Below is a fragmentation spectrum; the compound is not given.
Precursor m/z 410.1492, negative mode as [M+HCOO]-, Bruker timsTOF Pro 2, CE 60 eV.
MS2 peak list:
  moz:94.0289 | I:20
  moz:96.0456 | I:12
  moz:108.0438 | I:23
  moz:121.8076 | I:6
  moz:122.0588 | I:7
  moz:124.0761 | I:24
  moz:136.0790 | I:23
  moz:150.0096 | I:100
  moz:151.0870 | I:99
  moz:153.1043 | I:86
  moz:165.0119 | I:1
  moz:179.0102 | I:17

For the [M+HCOO]- case the neutral comes to 410.1492 - 44.9982 = 365.1510 Da.
Accurate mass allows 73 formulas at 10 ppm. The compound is C18H24ClN3O3 (+1.0 ppm, 8 rings plus double bonds).
Peak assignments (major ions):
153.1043 C8H13N2O-, loss of C11H12ClNO4
151.0870 C8H11N2O-, loss of C11H14ClNO4
150.0096 C8H5ClN-, loss of C11H20N2O5
124.0761 C7H10NO-, loss of C12H15ClN2O4
108.0438 C6H6NO-, loss of C13H19ClN2O4
96.0456 C5H6NO-, loss of C14H19ClN2O4
94.0289 C5H4NO-, loss of C14H21ClN2O4
Cleaved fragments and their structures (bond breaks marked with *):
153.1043 *N1CCCC2C(=O)N(C)CC21
151.0870 *N1CCCC2C(=O)N(C)CC21
150.0096 *NCC(*)c1ccc(Cl)cc1
124.0761 *CCC1C(=O)N(C)CC1*
The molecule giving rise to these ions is COC(CNC(=O)N1CCCC2C(=O)N(C)CC21)c1ccc(Cl)cc1 (C18H24ClN3O3).
